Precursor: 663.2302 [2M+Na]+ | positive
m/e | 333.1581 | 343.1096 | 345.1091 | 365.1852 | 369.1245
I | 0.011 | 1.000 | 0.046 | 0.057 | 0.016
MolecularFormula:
C16H20N2O3S
Which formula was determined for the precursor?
C32H40N4NaO6S2+
Rings/DBs:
8
Which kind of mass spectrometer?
Bruker timsTOF Pro 2
Energy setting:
stepped 20/40/60 eV
Collision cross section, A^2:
249.4
